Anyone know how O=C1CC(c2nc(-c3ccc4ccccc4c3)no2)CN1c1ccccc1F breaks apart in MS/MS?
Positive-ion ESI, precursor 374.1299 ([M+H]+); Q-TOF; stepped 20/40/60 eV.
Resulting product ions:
{"mzs": [77.039, 95.029, 122.040, 124.056, 127.055, 130.065, 135.048, 150.072, 169.077, 178.067, 206.062, 374.130],
 "intensities": [8, 6, 36, 80, 10, 5, 7, 19, 20, 100, 22, 10]}
